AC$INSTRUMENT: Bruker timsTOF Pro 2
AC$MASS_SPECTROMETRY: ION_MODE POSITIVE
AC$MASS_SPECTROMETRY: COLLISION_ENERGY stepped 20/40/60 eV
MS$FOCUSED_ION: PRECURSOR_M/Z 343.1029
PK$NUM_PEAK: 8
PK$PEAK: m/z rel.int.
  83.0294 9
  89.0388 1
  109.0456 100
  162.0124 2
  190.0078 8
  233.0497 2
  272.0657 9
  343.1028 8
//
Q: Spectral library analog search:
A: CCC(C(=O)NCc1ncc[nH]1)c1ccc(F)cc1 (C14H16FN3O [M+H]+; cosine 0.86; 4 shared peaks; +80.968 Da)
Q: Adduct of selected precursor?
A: [M+H]+
Q: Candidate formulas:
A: C17H15FN4OS (+1.6 ppm), C10H23N4O3PS2 (+2.1 ppm), C9H19F4N2O5P (-3.4 ppm), C9H14ClF3N8O (+7.3 ppm), C14H25ClFO2PS (-8.5 ppm); 89 CHNOPSFCl formulas within 10 ppm
Q: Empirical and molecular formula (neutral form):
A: C17H15FN4OS
Q: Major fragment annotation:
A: 190.0078 C8H4N3OS+; 109.0456 C7H6F+
Q: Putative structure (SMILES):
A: CCN(Cc1cccc(F)c1)C(=O)c1csc(-c2cnccn2)n1
